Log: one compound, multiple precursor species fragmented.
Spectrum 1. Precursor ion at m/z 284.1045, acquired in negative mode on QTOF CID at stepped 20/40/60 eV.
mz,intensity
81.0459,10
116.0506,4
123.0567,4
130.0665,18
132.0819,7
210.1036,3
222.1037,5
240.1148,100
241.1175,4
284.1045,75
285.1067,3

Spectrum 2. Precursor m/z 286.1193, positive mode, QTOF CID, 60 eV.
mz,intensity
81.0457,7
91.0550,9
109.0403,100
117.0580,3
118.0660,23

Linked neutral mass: 285.1118 from 284.1045 as [M-H]-; 285.1120 from 286.1193 as [M+H]+
Q: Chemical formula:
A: C15H15N3O3
Q: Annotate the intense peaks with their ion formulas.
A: from the [M-H]- precursor, 240.1148 C14H14N3O-, 222.1037 C14H12N3-, 132.0819 C9H10N-, 130.0665 C9H8N-, 81.0459 C4H5N2-
Q: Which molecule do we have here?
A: 2-[1-(4-methyl-1H-pyrazole-3-carbonyl)-2,3-dihydro-1H-indol-3-yl]acetic acid
Q: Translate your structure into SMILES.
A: Cc1c[nH]nc1C(=O)N1CC(CC(=O)O)c2ccccc21
